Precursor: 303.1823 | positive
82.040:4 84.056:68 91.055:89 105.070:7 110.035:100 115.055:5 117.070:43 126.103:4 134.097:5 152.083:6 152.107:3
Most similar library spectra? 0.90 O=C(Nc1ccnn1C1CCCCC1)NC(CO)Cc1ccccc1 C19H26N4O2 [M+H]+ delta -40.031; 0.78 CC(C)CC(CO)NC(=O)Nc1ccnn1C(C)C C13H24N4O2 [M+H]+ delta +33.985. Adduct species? [M+H]+. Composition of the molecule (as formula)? C16H22N4O2. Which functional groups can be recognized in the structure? alcohol; urea; benzene ring; pyrazole. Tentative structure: CC(C)n1nccc1NC(=O)NC(CO)Cc1ccccc1. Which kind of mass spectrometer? Bruker timsTOF Pro 2. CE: 40 eV. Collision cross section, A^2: 171.6.
